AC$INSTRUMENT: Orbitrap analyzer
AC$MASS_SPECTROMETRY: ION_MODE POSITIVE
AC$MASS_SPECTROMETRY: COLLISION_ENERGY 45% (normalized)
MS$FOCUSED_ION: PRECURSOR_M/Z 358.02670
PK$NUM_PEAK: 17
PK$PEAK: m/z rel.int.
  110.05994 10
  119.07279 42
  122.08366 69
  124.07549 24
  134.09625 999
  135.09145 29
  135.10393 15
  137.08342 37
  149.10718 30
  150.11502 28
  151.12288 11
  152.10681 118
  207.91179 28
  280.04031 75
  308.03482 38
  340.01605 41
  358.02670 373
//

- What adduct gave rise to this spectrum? [M+H]+
- Suggest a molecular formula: C15H14Cl3N3O
- Give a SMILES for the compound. Cc1ccnc(C(C)C)c1NC(=O)c1cc(Cl)c(Cl)nc1Cl
